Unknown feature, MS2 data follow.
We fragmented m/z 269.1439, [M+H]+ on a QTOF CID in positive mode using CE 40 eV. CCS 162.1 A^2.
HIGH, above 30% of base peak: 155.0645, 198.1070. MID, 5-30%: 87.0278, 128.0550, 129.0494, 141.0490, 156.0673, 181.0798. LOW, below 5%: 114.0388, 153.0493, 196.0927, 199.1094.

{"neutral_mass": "268.1358", "precursor_ion": "C12H21N4OS+", "formula": "C12H20N4OS", "groups": "amide; primary amine; aniline nitrogen; piperazine; thiazole", "smiles": "Cc1nc(N2CCN(C(=O)C(C)N)CC2)sc1C"}
